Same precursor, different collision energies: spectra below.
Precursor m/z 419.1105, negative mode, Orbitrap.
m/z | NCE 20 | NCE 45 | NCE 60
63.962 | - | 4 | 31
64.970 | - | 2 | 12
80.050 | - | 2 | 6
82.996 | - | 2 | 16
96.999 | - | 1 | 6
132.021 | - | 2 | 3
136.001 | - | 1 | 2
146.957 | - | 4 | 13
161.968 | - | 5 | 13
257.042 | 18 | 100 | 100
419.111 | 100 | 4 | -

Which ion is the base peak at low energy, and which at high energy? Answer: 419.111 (C20H23N2O4S2-) and 257.042 (C10H13N2O2S2-), respectively.
The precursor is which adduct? [M-H]-
What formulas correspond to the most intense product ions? 257.042 C10H13N2O2S2-, 161.968 C4H4NO2S2-, 146.957 C4H3O2S2-, 82.996 C4H3S-, 64.970 HO2S-, 63.962 O2S-
Identify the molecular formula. C20H24N2O4S2
Candidate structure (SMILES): CCOc1ccc(CC(=O)N2CC3CC2CC3NS(=O)(=O)c2cccs2)cc1
